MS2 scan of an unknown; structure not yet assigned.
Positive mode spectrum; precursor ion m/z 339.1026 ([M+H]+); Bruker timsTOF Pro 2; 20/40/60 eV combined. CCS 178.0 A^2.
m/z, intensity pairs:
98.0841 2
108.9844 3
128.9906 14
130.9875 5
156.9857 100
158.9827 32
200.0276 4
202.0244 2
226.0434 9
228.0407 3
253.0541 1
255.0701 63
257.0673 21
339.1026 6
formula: C15H16ClFN4O2
smiles: n1oc(C)nc1CN1CCN(C(=O)c2c(F)cccc2Cl)CC1
name: 1-(2-chloro-6-fluorobenzoyl)-4-[(5-methyl-1,2,4-oxadiazol-3-yl)methyl]piperazine
